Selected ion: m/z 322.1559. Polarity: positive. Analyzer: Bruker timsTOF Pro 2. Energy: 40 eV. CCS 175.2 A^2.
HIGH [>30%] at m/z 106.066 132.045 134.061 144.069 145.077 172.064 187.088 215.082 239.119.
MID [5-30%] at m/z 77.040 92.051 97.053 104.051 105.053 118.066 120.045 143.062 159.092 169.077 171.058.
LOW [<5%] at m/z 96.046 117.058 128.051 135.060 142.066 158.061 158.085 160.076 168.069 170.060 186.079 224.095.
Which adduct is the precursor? [M+H]+. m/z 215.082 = C12H11N2O2+. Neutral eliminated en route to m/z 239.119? C4H5NO. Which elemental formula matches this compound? C19H19N3O2. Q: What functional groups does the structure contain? amide; aniline nitrogen; benzene ring. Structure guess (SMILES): Cc1cc(CNc2cccc(C(=O)N(C)c3ccccc3)c2)no1.
